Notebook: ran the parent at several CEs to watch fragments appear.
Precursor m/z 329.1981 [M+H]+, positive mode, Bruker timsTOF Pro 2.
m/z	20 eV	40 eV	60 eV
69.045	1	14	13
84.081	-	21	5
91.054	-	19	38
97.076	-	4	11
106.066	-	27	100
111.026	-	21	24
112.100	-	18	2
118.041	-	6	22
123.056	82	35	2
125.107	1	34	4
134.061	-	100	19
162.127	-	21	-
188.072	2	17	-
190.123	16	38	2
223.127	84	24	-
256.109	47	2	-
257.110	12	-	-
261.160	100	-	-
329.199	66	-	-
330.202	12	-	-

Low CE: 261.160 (C15H21N2O2+) most intense. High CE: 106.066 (C7H8N+) most intense.
{"fragments": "261.160 C15H21N2O2+; 256.109 C14H14N3O2+; 190.123 C12H16NO+; 188.072 C11H10NO2+; 162.127 C11H16N+; 134.061 C8H8NO+; 123.056 C6H7N2O+; 118.041 C6H4N3+", "formula": "C18H24N4O2", "smiles": "CCC(C)NC(=O)c1ccc(CNC(=O)CCn2cccn2)cc1"}
